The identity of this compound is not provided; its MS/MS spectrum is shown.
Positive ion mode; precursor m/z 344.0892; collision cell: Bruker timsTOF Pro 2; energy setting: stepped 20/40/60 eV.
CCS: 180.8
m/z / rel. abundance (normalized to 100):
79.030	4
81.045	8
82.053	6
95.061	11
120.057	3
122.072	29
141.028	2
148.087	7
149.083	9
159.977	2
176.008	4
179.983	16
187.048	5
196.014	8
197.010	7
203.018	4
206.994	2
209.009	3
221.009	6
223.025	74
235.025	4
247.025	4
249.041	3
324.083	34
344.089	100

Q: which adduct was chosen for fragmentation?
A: [M+H]+
Q: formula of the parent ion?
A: C14H14ClF3N5+
Q: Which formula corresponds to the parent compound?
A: C14H13ClF3N5
Q: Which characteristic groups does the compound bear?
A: aniline nitrogen; pyridine; piperazine; trifluoromethyl; aryl chloride
Q: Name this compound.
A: 2-{4-[3-chloro-5-(trifluoromethyl)pyridin-2-yl]piperazin-1-yl}pyrazine
Q: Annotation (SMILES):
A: FC(F)(F)c1cnc(N2CCN(c3cnccn3)CC2)c(Cl)c1
